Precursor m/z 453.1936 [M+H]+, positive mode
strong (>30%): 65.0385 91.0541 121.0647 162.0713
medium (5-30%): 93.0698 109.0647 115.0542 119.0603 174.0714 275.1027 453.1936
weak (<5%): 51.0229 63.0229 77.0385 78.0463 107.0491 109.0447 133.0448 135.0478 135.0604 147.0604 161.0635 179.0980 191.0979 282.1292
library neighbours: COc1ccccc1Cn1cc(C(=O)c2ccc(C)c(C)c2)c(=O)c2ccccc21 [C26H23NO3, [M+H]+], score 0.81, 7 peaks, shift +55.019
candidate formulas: C24H25FN4O4 (+0.8 ppm), C12H25F5N10OS (+2.1 ppm), C14H31F3N6O3S2 (+2.7 ppm); 109 CHNOPSFCl formulas within 5 ppm
formula: C24H25FN4O4
fragments: 275.1027 C14H15N2O4+, 162.0713 C10H9FN+, 121.0647 C8H9O+, 115.0542 C9H7+, 109.0647 C7H9O+, 93.0698 C7H9+, 91.0541 C7H7+, 65.0385 C5H5+
diagnostic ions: 91.0541 = benzyl/tropylium
smiles: COc1ccccc1CN1C(=O)NC(CCC(=O)NCCc2c[nH]c3ccc(F)cc23)C1=O
instrument: Orbitrap ID-X, MSn scans merged into one pseudo-MS2
collision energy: NCE 20/30/40/60 merged
